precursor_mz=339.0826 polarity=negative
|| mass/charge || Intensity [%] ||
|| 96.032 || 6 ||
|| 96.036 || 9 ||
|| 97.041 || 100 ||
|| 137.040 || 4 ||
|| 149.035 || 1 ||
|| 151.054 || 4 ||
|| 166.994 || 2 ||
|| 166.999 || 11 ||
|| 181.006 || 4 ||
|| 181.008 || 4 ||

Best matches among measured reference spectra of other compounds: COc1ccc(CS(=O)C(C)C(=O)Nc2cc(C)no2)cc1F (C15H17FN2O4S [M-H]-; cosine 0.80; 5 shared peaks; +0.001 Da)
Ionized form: [M-H]-
What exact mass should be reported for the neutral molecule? 340.0893
Formulas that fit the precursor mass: C15H17FN2O4S (+1.7 ppm), C9H20Cl2F2N4O3 (+5.4 ppm), C7H13F5N6O4 (-5.8 ppm), C12H21O9P (-7.2 ppm); 96 CHNOPSFCl formulas within 10 ppm
So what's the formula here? C15H17FN2O4S
Main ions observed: 181.008 C7H5N2O2S-; 97.041 C4H5N2O-
Precursor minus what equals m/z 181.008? C8H11FO2
What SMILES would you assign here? COc1ccc(F)cc1CS(=O)C(C)C(=O)Nc1cc(C)no1
Instrument: Bruker timsTOF Pro 2
Energy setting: 60 eV
Collision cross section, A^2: 175.3
